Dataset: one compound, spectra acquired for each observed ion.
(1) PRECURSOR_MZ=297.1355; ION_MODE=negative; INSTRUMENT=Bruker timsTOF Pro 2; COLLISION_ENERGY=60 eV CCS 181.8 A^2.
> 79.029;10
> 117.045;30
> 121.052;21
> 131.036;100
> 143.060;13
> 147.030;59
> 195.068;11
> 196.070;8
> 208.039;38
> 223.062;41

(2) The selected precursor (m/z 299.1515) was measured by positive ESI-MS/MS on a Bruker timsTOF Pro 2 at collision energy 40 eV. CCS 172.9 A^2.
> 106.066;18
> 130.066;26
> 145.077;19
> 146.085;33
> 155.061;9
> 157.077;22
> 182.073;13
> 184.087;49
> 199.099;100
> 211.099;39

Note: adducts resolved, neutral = 298.1428 from 297.1355 as [M-H]-, 298.1442 from 299.1515 as [M+H]+.
Formula: C16H18N4O2
Fragments: from the [M-H]- precursor, 223.062 C12H7N4O-; 195.068 C11H7N4-; 147.030 C6H3N4O-; 131.036 C6H3N4-; 121.052 C5H5N4-
Smiles: Cc1c(C#N)nn(-c2ccccc2)c1NC(=O)COC(C)C
